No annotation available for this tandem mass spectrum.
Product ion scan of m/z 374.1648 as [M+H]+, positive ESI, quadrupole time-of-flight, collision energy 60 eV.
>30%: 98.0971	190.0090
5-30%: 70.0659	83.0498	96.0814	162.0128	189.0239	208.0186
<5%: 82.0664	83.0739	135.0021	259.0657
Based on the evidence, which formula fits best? C18H23N5O2S
Q: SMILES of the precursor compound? O=C(NC1CCN(CC2CCOC2)CC1)c1csc(-c2cnccn2)n1
